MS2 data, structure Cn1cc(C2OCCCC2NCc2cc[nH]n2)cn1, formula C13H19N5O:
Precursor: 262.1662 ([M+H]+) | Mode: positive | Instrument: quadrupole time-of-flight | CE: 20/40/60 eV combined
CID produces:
81.0446  139 <C4H5N2+>; 82.0655  31 <C5H8N+>; 83.0598  46 <C4H7N2+>; 95.0603  559 <C5H7N2+>; 109.0764  98 <C6H9N2+>; 123.0558  26 <C6H7N2O+>; 137.0711  149 <C7H9N2O+>; 165.1030  1000 <C9H13N2O+>
CCS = 160.0
